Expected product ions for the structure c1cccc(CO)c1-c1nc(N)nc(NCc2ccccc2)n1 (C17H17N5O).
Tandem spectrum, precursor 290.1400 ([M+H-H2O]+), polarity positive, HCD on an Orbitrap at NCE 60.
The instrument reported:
{91.0540, 100%} | {133.0759, 13%} | {158.0712, 8%}
